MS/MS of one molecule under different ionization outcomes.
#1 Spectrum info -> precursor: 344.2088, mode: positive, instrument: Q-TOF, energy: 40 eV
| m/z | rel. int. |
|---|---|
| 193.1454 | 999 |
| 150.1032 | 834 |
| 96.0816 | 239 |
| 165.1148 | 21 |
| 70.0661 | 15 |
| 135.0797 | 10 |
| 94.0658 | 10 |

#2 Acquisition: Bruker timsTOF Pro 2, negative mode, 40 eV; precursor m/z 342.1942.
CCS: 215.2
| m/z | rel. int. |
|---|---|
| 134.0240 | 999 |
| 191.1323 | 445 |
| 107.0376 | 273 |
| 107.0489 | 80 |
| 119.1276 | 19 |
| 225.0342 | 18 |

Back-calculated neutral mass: 343.2015 from 344.2088 as [M+H]+, 343.2015 from 342.1942 as [M-H]-.
Q: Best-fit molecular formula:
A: C18H25N5O2
Q: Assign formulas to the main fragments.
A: from the [M-H]- precursor, 134.0240 C7H4NO2-, 107.0489 C7H7O-
Q: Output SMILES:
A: [nH]1nc(C2CCN(CC(=O)Nc3ccc(OC)cc3)CC2)nc1CC
